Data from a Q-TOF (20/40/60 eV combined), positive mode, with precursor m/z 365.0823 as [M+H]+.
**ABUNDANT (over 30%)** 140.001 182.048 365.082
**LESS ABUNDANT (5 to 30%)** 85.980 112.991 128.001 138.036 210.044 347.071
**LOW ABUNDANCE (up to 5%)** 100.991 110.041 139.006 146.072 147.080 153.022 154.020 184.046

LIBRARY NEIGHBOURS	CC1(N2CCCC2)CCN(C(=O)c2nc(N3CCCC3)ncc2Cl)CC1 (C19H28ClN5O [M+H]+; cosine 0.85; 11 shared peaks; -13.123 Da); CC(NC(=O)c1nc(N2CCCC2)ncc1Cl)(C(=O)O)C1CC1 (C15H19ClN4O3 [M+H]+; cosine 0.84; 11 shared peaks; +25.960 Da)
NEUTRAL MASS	364.0738
FORMULA	C16H14ClFN4O3
FRAGMENTS	182.048 C8H9ClN3+; 140.001 C5H3ClN3+; 138.036 C7H5FNO+; 128.001 C4H3ClN3+; 112.991 C4H2ClN2+
SMILES	O=C(O)c1ccc(F)c(NC(=O)c2nc(N3CCCC3)ncc2Cl)c1
NAME	3-[5-chloro-2-(pyrrolidin-1-yl)pyrimidine-4-amido]-4-fluorobenzoic acid
